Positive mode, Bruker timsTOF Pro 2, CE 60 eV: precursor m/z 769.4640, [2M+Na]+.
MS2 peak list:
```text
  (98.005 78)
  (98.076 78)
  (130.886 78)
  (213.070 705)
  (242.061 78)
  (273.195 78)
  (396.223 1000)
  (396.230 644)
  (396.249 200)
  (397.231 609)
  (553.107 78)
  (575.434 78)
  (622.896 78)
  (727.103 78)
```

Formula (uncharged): C21H31N3O3. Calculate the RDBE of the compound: 8. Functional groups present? amide, tertiary amine, benzene ring, piperidine, morpholine. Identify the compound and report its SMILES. Cc1cc(C)cc(C(=O)NCC(=O)N2CCC(CN3CCOCC3)CC2)c1.
